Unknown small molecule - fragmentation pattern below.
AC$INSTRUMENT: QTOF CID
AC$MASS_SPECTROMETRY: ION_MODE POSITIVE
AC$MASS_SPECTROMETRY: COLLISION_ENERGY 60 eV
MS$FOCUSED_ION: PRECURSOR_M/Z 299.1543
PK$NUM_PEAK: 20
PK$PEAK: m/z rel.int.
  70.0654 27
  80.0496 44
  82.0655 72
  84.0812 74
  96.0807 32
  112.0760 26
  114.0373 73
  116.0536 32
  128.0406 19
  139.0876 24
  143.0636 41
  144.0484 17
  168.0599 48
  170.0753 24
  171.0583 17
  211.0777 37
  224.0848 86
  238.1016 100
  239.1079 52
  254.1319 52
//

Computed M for [M+H]+: 299.1543 - 1.0073 = 298.1470
Candidates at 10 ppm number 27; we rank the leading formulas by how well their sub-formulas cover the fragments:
C13H22N4O2S +2.3 ppm, 100%
C10H20F2N4O4 +5.9 ppm, 92%
C13H19FN4O3 +9.7 ppm, 80%
Going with C13H22N4O2S here - most fragments fit it, +2.3 ppm off, RDBE 5.
Fragment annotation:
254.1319 C12H20N3OS+, loss of formamide (or NH3 + CO) (CH3NO)
238.1016 C11H16N3OS+, loss of C2H7NO
224.0848 C10H14N3OS+, loss of C3H9NO
168.0599 C7H10N3S+, loss of C6H13NO2
143.0636 C6H11N2S+, loss of C7H12N2O2
96.0807 C6H10N+, loss of C7H13N3O2S
84.0812 C5H10N+, loss of C8H13N3O2S; tetrahydropyridinium (piperidine type)
82.0655 C5H8N+, loss of C8H15N3O2S
80.0496 C5H6N+, loss of C8H17N3O2S
Interpreted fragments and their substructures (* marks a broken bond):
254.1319 *C(O)C1CCN(c2nc(C(C)(C)C)ns2)CC1
143.0636 *c1nc(C(C)(C)C)ns1
84.0812 *C1CCN(*)CC1
82.0655 *C1CCN(*)CC1
Formula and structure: C13H22N4O2S; CC(C)(C)c1nsc(N2CCC(C(O)C(N)=O)CC2)n1
